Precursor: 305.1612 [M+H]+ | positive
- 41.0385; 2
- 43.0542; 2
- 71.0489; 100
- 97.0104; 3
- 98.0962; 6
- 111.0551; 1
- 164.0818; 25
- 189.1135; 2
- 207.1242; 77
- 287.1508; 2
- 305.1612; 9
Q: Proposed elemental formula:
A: C15H20N4O3
Q: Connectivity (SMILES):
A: Cc1cncc(C(=O)N2CCN(C(=O)C3CCCO3)CC2)n1
Q: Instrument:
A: Orbitrap ID-X
Q: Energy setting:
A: 30% (normalized)
